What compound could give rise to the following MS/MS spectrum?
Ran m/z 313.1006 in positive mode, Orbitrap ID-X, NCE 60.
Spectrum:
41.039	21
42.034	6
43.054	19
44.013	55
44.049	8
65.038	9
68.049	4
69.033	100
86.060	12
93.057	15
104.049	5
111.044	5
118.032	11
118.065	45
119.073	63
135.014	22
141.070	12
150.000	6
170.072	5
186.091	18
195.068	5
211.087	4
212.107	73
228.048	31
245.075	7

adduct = [M+H]+
formula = C17H16N2O2S
smiles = CC1CC(=O)NC(=S)N1c1ccc(Oc2ccccc2)cc1
name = 6-methyl-1-(4-phenoxyphenyl)-2-thioxotetrahydro-4(1H)-pyrimidinone
